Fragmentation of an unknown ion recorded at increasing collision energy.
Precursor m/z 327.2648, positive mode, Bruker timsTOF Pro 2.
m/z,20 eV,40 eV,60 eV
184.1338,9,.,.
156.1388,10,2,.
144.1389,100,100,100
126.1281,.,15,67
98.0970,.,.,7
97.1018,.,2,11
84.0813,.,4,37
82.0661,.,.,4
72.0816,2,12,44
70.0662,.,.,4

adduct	[M+H]+
formula	C18H34N2O3
smiles	C1CN(C(=O)C(NC(=O)CC(C)C)C(C)C)CCC1(CC)CO
